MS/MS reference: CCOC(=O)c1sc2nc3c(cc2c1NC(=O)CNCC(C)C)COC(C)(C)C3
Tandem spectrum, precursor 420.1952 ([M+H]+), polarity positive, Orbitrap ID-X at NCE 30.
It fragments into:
strong (>30%): 86.0964 307.1110
medium (5-30%): 249.0692
weak (<5%): 57.0699
